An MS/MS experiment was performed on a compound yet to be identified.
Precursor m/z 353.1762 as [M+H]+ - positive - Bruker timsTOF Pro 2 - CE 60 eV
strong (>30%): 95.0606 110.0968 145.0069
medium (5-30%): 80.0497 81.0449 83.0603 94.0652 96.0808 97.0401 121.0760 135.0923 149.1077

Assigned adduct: [M+H]+. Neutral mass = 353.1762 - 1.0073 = 352.1689 Da.
formula_candidates=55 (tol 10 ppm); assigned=C15H24N6O2S; error=+2.2 ppm; rdbe=7
Taking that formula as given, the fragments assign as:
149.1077 C9H13N2+, loss of C6H12N4O2S
145.0069 C4H5N2O2S+, loss of C11H20N4
110.0968 C7H12N+, loss of C8H13N5O2S
96.0808 C6H10N+, loss of C9H15N5O2S
95.0606 C5H7N2+, loss of C10H18N4O2S
94.0652 C6H8N+, loss of C9H17N5O2S
80.0497 C5H6N+, loss of C10H19N5O2S
Solution: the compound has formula C15H24N6O2S and SMILES CN1CCCC(CNS(=O)(=O)c2cnn(C)c2)C1c1ccnn1C.
